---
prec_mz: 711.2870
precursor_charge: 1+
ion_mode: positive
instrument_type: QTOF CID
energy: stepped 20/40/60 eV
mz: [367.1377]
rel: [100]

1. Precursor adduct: [2M+Na]+
2. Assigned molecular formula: C17H20N4O4
